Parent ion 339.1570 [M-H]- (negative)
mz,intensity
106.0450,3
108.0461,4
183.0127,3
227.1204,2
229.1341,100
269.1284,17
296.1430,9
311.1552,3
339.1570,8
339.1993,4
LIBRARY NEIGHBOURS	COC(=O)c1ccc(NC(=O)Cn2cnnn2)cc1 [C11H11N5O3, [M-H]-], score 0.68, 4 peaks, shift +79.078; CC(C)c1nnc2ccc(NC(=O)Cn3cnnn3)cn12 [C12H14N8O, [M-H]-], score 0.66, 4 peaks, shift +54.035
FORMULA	C17H20N6O2
PRECURSOR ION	C17H19N6O2-
SMILES	O=C(NC1CC1)c1ccc(CN(C(=O)Cn2cnnn2)C2CC2)cc1
INSTRUMENT	Bruker timsTOF Pro 2
COLLISION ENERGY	20/40 eV combined
CCS	191.1
